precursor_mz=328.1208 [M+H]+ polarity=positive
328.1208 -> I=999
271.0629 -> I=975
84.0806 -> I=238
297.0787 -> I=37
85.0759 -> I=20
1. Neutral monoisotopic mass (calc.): 327.1138
2. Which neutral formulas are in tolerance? C18H18ClN3O (-1.0 ppm), C10H22ClN5O3S (+1.0 ppm), C15H21NO5S (-1.6 ppm), C14H19FN3O3P (-3.9 ppm); 20 CHNOPSFCl formulas within 5 ppm
3. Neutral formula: C18H18ClN3O
4. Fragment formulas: 297.0787 C17H14ClN2O+, 271.0629 C15H12ClN2O+, 84.0806 C5H10N+
5. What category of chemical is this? Organoheterocyclic compounds > Benzoxazepines > Dibenzoxazepines
6. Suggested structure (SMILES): CN1CCN(C2=Nc3ccccc3Oc3ccc(Cl)cc32)CC1
7. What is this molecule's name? loxapine
8. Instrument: Orbitrap ID-X
9. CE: NCE 20
